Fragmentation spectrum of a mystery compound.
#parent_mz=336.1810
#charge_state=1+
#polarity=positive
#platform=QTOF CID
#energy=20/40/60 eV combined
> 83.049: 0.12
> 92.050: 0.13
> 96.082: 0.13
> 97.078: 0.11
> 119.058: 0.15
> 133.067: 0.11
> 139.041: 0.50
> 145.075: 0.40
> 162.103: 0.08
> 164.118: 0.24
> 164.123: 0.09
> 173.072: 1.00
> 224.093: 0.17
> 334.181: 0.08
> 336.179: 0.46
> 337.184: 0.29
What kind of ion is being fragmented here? [M+H]+. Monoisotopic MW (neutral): 335.1746. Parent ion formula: C19H22N5O+. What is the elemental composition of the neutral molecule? C19H21N5O. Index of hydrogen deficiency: 12. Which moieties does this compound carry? amide, aniline nitrogen, pyridine, pyrrolidine, imidazole. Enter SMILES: Cc1cccn2cc(CC(=O)Nc3ccc(N4CCCC4)cn3)nc12. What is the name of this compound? 2-{8-methylimidazo[1,2-a]pyridin-2-yl}-N-[5-(pyrrolidin-1-yl)pyridin-2-yl]acetamide.
